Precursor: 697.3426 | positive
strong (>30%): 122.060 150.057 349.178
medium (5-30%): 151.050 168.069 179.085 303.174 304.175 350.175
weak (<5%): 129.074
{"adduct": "[2M+H]+", "neutral_mass": "348.1685", "formula": "C18H24N2O5", "smiles": "CCOc1cccnc1C(=O)N1CCC(C2CCC(C(=O)O)O2)CC1", "instrument": "Bruker timsTOF Pro 2", "collision_energy": "60 eV", "ccs": "253.3"}
